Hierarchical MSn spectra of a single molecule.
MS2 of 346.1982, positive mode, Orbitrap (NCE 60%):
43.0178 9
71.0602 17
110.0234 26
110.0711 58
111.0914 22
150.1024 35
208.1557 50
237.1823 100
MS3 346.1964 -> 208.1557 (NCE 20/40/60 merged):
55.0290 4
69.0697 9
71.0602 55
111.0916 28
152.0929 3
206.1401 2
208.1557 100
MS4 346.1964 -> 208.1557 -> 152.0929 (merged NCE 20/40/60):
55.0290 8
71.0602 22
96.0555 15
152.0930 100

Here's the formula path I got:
C16H24N7O2+ -(C6H6N2O2)-> C10H18N5+ -(C4H8)-> C6H10N5+
Question: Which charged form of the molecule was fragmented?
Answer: [M+H]+
Question: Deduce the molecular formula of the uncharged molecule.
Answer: C16H23N7O2
Question: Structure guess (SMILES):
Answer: Cc1oncc1C(=O)NCc1nc(N(C)C)nc(N2CCCCC2)n1
